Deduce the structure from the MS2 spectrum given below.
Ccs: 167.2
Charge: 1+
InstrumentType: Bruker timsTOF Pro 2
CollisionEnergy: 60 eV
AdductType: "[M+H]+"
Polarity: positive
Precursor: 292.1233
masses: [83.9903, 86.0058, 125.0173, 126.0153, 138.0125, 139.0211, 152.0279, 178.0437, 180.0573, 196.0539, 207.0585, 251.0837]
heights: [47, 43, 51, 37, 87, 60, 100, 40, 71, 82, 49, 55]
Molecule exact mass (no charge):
291.1154
Any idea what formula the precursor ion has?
C13H18N5OS+
Can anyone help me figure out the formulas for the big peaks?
251.0837 C10H13N5OS+, 125.0173 C5H5N2S+, 86.0058 C3H4NS+, 83.9903 C3H2NS+
Give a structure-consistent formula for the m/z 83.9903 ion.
C3H2NS+
Name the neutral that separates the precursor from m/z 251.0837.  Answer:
C3H5
MolecularFormula:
C13H17N5OS
Anyone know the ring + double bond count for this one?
8
Which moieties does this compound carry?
aniline nitrogen; morpholine; thiazole
Proposed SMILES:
c1sc(N2CCOCC2)nc1-c1nnc2n1CCCC2
